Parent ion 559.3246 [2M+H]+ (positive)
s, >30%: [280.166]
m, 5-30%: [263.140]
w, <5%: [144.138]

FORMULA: C14H21N3O3
NAME: 5-(2-tert-butylmorpholine-4-carbonyl)-1H-pyrrole-2-carboxamide
SMILES: C1CN(C(=O)c2ccc(C(N)=O)[nH]2)CC(C(C)(C)C)O1
INSTRUMENT: Bruker timsTOF Pro 2
COLLISION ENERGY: 20 eV
CCS: 239.4
